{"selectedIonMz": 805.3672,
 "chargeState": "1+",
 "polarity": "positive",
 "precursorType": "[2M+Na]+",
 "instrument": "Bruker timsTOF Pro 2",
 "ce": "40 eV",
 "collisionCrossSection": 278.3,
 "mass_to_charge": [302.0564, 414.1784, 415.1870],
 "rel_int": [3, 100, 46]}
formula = C23H25N3O3
smiles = CCCC(=O)Nc1cccc(CNC(=O)c2cc3ccc(OC)cc3nc2C)c1
